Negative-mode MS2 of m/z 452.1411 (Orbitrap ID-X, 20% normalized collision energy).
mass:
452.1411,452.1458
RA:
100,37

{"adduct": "[M+Cl]-", "neutral_mass": "417.1722", "formula": "C21H27N3O4S"}
